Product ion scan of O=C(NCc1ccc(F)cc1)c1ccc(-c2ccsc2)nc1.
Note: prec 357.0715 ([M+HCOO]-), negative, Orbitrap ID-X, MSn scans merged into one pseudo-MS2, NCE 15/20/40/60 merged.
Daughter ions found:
41.9983 <27>
44.9976 <163>
56.9803 <179>
76.0192 <29>
82.9961 <89>
95.0302 <29>
120.0254 <20>
134.0070 <371>
150.0359 <29>
160.0225 <999>
311.0659 <621>
